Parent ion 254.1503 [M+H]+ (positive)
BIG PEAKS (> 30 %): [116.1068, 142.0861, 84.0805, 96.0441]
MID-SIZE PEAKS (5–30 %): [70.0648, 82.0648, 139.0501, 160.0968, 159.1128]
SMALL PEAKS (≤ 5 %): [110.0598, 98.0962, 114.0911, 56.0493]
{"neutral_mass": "253.1426", "formula": "C12H19N3O3", "fragments": "142.0861 C7H12NO2+, 116.1068 C6H14NO+, 84.0805 C5H10N+", "smiles": "COC1CCCN(C(=O)NCc2ncoc2C)C1", "instrument": "Orbitrap ID-X", "collision_energy": "NCE 30%"}
